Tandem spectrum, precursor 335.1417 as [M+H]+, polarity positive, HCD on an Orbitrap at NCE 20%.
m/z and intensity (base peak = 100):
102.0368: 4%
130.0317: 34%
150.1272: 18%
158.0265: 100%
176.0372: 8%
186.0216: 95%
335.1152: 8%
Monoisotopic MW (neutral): 334.1351. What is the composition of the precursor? C17H23N2O3S+. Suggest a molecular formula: C17H22N2O3S. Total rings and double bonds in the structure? 8. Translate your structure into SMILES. CCCCc1ccc(NC(=O)CN2C(=O)CSC(C)C2=O)cc1. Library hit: N-(4-butylphenyl)-2-(2-methyl-3,5-dioxothiomorpholin-4-yl)acetamide.
